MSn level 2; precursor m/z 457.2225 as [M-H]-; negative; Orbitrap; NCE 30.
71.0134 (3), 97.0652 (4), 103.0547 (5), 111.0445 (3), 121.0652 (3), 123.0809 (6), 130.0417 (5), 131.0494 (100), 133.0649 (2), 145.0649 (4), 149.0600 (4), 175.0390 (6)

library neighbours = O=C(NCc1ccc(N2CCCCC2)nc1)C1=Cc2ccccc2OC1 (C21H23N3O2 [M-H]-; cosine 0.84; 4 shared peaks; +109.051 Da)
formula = C26H34O7
fragments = 175.0390 C10H7O3-, 131.0494 C9H7O-, 130.0417 C9H6O-, 123.0809 C8H11O-, 103.0547 C8H7-
class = Lipids and lipid-like molecules > Fatty Acyls > Fatty acids and conjugates
smiles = COC1C(OC(=O)C=CC=CC=CC=CC(=O)O)CCC2(CO2)C1C1(C)OC1CC=C(C)C
name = fumagillin
reported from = Aspergillus fumigatus, Aspergillus terreus
